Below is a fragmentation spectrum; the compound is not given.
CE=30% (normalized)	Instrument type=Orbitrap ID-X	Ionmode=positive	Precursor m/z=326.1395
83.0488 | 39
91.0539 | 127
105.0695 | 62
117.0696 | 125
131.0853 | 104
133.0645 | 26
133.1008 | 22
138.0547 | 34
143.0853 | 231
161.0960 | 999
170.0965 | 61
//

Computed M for [M+H]+: 326.1395 - 1.0073 = 325.1322
Within 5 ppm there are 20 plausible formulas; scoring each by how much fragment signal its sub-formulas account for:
C12H19N7O2S +0.4 ppm, 100%
C16H20FNO5 -1.0 ppm, 100%
C19H19NO4 +2.5 ppm, 100%
C17H21F2NOS +3.2 ppm, 98%
Coverage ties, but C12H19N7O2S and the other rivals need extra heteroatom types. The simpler C19H19NO4 is right (+2.5 ppm; RDBE 11).
How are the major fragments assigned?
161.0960 C11H13O+, loss of C8H7NO3
143.0853 C11H11+, loss of C8H9NO4
131.0853 C10H11+, loss of C9H9NO4
117.0696 C9H9+, loss of C10H11NO4
91.0539 C7H7+, loss of C12H13NO4
Note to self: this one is O=C(Nc1ccc2c(c1)OCO2)C1(c2ccccc2)CCOCC1, C19H19NO4.
